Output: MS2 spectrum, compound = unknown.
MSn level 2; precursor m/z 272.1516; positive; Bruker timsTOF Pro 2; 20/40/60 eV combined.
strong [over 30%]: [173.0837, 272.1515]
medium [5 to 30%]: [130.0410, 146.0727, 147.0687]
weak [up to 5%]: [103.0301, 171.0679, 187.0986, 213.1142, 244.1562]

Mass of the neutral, [M+H]+ basis: 272.1516 - 1.0073 = 271.1443 Da
For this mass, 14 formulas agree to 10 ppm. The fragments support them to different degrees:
C11H18FN5O2 -0.5 ppm, 98%
C12H22N3O2P -2.4 ppm, 87%
C13H22ClN3O -3.0 ppm, 87%
C14H17N5O +3.7 ppm, 100%
Assigned: C14H17N5O; ppm error +3.7; rings + double bonds 9.
With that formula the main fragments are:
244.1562 C13H18N5+, loss of carbon monoxide (CO)
213.1142 C12H13N4+, loss of C2H5NO
173.0837 C9H9N4+, loss of C5H9NO
147.0687 C7H7N4+, loss of C7H11NO
130.0410 C7H4N3+, loss of C7H14N2O
Product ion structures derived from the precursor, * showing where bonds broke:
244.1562 *C(CC)N(CCN(*)C)c1ccc2nccnc2n1
213.1142 *CCN(c1ccc2nccnc2n1)C(*)CC
173.0837 *CCN(*)c1ccc2nccnc2n1
147.0687 *N(*)c1ccc2nccnc2n1
Taken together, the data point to 3-ethyl-1-methyl-4-{pyrido[2,3-b]pyrazin-6-yl}piperazin-2-one (C14H17N5O; N1(C)CCN(c2ccc3nccnc3n2)C(CC)C1=O).
